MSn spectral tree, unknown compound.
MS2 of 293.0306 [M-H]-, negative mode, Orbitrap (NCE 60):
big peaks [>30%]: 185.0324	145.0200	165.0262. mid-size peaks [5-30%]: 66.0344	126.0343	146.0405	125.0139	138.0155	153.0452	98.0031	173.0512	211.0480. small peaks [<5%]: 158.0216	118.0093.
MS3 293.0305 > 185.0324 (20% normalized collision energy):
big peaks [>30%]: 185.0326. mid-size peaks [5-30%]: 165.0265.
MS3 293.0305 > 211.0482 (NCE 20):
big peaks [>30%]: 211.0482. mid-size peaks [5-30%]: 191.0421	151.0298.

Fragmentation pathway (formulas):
C11H9ClF3N2O2- -(C3H5ClO2)-> C8H4F3N2-
C11H9ClF3N2O2- -(CH3ClO2)-> C10H6F3N2-
{"formula": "C11H10ClF3N2O2", "smiles": "O=C(O)C1CCCN1c1ncc(C(F)(F)F)cc1Cl", "name": "1-[3-chloro-5-(trifluoromethyl)pyridin-2-yl]-pyrrolidine-2-carboxylic acid"}
